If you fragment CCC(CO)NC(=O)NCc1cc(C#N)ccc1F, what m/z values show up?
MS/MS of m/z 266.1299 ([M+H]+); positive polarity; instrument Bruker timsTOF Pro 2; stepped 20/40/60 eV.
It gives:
90.0923 (1000)(C4H12NO+)  134.0411 (490)(C8H5FN+)  107.0303 (234)(C7H4F+)  248.1199 (42)(C13H15FN3O+)  266.1304 (40)(C13H17FN3O2+)  72.0820 (25)(C4H10N+)  108.0253 (25)
